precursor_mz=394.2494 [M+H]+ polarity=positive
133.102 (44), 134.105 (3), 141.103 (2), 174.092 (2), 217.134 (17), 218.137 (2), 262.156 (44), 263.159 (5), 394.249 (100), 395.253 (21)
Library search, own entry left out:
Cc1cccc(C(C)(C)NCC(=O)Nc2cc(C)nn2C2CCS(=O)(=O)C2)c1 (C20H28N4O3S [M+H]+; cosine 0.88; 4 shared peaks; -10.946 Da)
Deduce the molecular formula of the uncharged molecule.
C24H31N3O2
Give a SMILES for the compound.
Cc1ccc(C(C)NC(=O)CN2CCC(NC(=O)c3ccccc3)CC2)cc1C
MS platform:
Bruker timsTOF Pro 2
Energy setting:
20 eV
Collision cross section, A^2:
209.5
